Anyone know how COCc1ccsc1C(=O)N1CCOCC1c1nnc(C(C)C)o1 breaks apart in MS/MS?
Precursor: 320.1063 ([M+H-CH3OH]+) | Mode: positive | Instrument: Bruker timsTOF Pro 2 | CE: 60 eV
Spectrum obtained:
110.006;1.00 = C5H4NS+
138.001;0.62 = C6H4NOS+
122.006;0.38 = C6H4NS+
82.995;0.18 = C4H3S+
134.007;0.17 = C7H4NS+
165.996;0.14 = C7H4NO2S+
125.005;0.10 = C6H5OS+
96.003;0.09 = C5H4S+
123.998;0.09
68.979;0.09
110.990;0.08 = C5H3OS+
78.034;0.07
97.010;0.06 = C5H5S+
94.996;0.05 = C5H3S+
112.002;0.04
111.004;0.02
